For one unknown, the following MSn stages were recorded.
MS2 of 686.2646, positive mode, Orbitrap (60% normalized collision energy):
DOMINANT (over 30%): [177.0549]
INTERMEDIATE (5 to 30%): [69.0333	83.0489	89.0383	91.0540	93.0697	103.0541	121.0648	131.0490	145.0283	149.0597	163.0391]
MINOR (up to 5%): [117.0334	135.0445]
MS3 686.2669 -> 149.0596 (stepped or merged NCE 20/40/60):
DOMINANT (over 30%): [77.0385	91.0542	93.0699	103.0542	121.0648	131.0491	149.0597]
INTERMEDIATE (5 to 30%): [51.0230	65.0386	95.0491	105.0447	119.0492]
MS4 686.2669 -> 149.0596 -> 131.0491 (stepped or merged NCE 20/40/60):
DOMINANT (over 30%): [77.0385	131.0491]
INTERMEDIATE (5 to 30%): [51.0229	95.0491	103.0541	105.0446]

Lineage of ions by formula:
C31H44NO16+ -(C22H35NO14)-> C9H9O2+ -(H2O)-> C9H7O+
Precursor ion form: [M+NH4]+. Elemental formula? C31H40O16. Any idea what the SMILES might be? COc1ccc(C=CC(=O)OC2C(C)OC(OC3C=C(CO)C4C(OC5OC(CO)C(O)C(O)C5O)OC=CC34)C(O)C2O)cc1O. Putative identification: Scropheanoside I.
